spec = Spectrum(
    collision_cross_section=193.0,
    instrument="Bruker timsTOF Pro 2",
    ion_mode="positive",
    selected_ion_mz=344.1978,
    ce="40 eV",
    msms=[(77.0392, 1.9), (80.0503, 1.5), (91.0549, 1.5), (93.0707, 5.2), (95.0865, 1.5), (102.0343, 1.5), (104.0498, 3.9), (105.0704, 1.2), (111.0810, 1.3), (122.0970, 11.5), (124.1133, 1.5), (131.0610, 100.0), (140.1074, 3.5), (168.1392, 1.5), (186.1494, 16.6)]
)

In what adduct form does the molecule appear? [M+H]+. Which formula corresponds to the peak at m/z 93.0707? C7H9+. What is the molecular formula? C19H25N3O3. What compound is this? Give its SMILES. CCOC1CC(O)C12CCN(C(=O)CNc1ccc(C#N)cc1)CC2.
